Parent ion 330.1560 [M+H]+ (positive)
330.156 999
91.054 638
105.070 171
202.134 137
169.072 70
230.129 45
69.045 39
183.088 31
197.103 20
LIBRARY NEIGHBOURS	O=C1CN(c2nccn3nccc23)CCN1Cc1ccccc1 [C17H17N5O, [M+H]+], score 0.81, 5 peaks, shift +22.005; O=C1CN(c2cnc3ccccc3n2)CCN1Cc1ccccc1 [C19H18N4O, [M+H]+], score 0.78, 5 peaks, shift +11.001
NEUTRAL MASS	329.1488
FORMULA	C16H19N5O3
FRAGMENTS	169.072 C6H9N4O2+, 105.070 C8H9+, 91.054 C7H7+
DIAGNOSTIC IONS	91.054 = benzyl/tropylium
SMILES	COc1nc(OC)nc(N2CCN(Cc3ccccc3)C(=O)C2)n1
INSTRUMENT	Orbitrap ID-X
COLLISION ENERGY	merged NCE 20/45/60
